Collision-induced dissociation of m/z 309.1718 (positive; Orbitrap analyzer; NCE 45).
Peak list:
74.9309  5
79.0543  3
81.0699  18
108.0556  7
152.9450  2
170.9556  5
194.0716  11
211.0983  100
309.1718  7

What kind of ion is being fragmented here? [M+H]+. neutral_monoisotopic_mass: 308.1637. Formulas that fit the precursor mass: C15H21FN4O2 (-1.1 ppm), C18H20N4O (+2.6 ppm), C8H21FN10S (-3.3 ppm), C14H28O5S (-4.0 ppm); 14 CHNOPSFCl formulas within 5 ppm. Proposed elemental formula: C18H20N4O. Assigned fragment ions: 211.0983 C12H11N4+; 194.0716 C12H8N3+; 81.0699 C6H9+. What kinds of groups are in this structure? alcohol, benzene ring, pyrimidine. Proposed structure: OC1CCC(Nc2nc(-c3ccccc3)nc3[nH]ccc23)CC1. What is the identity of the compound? Derenofylline.
